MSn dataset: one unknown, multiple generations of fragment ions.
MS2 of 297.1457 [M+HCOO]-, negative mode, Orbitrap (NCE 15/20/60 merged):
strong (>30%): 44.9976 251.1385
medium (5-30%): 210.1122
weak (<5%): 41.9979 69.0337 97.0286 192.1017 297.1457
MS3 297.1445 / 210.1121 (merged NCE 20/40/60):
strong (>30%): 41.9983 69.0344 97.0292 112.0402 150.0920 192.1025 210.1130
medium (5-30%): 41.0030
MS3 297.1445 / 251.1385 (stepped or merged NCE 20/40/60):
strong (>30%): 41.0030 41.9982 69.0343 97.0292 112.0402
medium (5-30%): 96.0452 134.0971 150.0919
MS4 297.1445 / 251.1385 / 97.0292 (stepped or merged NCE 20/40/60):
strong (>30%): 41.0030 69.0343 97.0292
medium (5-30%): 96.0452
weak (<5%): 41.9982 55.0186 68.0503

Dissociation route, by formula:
C14H21N2O5-, minus C3H5NO2 gives C11H16NO3-
C14H21N2O5-, minus CH2O2 gives C13H19N2O3-, minus C8H14N2O gives C5H5O2-
Q: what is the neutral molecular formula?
C13H20N2O3
Propose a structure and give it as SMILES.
Cc1noc(C)c1CC(=O)NC1(CO)CCCC1
